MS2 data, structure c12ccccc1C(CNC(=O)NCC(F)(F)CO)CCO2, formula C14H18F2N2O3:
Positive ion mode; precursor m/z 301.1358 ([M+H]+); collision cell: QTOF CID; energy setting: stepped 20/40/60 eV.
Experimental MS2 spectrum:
strong (>30%): 91.0546 [C7H7+] 112.0573 [C3H8F2NO+] 147.0809 [C10H11O+]
medium (5-30%): 94.0466 [C3H6F2N+] 107.0495 [C7H7O+] 119.0862 131.0496 [C9H7O+] 132.0574 [C9H8O+] 164.1076 190.0873 [C8H13FNO3+] 301.1366 [C14H19F2N2O3+]
weak (<5%): 77.0388 [C6H5+] 117.0706 127.0549 128.0626 [C10H8+] 129.0701 [C10H9+]
